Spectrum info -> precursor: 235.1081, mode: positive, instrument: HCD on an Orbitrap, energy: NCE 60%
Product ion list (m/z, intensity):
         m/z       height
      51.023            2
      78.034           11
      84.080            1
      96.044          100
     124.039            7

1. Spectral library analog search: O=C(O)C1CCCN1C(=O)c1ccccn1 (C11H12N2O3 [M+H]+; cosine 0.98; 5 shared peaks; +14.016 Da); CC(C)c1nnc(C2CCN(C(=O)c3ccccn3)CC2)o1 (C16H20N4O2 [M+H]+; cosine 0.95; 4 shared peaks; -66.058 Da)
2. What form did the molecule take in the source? [M+H]+
3. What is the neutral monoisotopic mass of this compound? 234.1004
4. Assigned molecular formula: C12H14N2O3
5. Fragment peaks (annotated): 124.039 C6H6NO2+; 96.044 C5H6NO+; 78.034 C5H4N+
6. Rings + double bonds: 7
7. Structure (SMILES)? c1ccc(C(=O)N2CCC(C(=O)O)CC2)nc1
